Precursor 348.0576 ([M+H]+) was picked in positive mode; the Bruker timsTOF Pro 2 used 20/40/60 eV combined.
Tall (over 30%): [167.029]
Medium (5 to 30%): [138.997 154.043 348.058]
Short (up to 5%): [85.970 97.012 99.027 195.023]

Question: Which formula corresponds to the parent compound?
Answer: C16H14ClN3O2S
Question: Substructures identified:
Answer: amide; benzene ring; thiazole; aryl chloride
Question: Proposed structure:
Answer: O=C(Nc1nc(C2CC2)cs1)C(=O)N1CCc2cc(Cl)ccc21
